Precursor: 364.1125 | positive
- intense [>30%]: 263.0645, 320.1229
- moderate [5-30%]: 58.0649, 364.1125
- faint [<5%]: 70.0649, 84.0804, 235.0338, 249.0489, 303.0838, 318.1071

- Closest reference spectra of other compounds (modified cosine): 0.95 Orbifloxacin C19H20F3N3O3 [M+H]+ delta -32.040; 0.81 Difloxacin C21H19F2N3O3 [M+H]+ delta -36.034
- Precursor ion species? [M+H]+
- What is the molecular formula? C17H18FN3O3S
- Neutral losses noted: CO2 (carbon dioxide) to 320.1229; CH2O2 (formic acid (or H2O + CO)) to 318.1071
- SMILES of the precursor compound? CN1CCN(c2c(F)cc3c(=O)c(C(=O)O)cn4c3c2SCC4)CC1
- Exam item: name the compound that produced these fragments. Rufloxacin
- Instrument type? Orbitrap ID-X
- Collision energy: NCE 30
